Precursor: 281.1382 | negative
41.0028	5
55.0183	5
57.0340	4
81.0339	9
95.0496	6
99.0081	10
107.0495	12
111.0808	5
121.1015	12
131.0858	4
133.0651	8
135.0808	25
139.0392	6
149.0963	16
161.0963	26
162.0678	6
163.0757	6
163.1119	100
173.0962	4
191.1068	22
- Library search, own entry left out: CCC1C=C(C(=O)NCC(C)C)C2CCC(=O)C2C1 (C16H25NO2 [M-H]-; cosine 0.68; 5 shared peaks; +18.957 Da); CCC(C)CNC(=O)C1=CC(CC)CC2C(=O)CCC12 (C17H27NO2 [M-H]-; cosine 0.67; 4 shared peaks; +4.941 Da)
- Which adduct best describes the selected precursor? [M-H]-
- Formulas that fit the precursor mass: C13H24F2O2S (-3.7 ppm), C15H22O5 (-4.4 ppm), C19H22S (+4.4 ppm), C11H18F4N4 (-4.5 ppm); 10 CHNOPSFCl formulas within 5 ppm
- Which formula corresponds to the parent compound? C15H22O5
- What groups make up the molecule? carboxylic acid; ester; ketone
- Putative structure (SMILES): CCOC(=O)C1C2CCC(=O)C2CC(CC)C1C(=O)O
- MS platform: Orbitrap ID-X
- Which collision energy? NCE 60%
